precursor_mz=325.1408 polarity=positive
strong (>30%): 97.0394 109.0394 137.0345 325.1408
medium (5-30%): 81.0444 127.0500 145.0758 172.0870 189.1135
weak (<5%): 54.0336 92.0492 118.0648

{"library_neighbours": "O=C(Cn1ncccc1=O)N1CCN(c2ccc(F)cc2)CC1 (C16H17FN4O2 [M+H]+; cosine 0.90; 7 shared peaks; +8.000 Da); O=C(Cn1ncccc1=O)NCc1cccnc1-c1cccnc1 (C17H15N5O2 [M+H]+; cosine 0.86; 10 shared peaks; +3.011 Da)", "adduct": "[M+H]+", "neutral_mass": "324.1335", "formula": "C16H16N6O2", "precursor_ion": "C16H17N6O2+", "smiles": "Cn1nccc1-c1cncc(CNC(=O)Cn2ncccc2=O)c1", "instrument": "Orbitrap ID-X", "collision_energy": "NCE 20/30/60 merged"}
